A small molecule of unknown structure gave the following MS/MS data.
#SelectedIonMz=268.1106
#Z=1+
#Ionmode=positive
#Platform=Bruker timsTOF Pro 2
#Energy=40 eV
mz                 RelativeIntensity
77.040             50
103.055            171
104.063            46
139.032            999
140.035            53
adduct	[M+H]+
formula	C14H18ClNO2
smiles	Cc1c(Cl)cccc1CN1CCCC(C(=O)O)C1
